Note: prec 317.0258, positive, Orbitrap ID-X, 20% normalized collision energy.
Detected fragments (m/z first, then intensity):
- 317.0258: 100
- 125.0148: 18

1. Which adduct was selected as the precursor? [M+H]+
2. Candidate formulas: C14H9ClN4OS (-0.1 ppm), C9H14FO7PS (+1.1 ppm), C7H12ClF3O8 (+3.9 ppm), C9H9ClF4N4S (+4.0 ppm), C9H4ClF3N8 (-4.5 ppm); 45 CHNOPSFCl formulas within 5 ppm
3. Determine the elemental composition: C14H9ClN4OS
4. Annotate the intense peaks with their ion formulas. 125.0148 C7H6Cl+
5. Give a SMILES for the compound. Clc1ccc(Cc2nn3c(-c4ccco4)nnc3s2)cc1
